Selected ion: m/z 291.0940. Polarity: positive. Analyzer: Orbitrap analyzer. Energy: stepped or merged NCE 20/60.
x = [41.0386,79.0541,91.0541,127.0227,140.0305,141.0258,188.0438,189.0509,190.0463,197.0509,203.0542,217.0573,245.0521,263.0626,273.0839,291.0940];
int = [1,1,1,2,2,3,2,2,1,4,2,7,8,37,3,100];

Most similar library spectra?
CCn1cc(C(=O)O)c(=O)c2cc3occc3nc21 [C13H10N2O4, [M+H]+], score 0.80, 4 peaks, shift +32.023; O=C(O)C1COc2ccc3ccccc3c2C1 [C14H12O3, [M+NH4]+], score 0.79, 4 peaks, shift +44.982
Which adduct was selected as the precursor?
[M+H]+
exact_mass_neutral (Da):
290.0867
Candidate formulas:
C15H12F2N2O2 (+0.1 ppm), C16H16FO2P (-1.6 ppm), C20H15Cl (+1.7 ppm); 24 CHNOPSFCl formulas within 5 ppm
Anyone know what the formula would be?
C15H12F2N2O2
Proposed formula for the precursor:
C15H13F2N2O2+
Exercise: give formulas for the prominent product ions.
263.0626 C13H9F2N2O2+; 245.0521 C13H7F2N2O+; 217.0573 C12H7F2N2+; 197.0509 C12H6FN2+
Putative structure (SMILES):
O=C(O)c1nn(-c2ccc(F)cc2F)c2c1C1CCC2C1
Q: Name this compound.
(4R,7S)-Des-(3-amide-N-(tert-butyl)) Tedalinab-3-carboxylic Acid
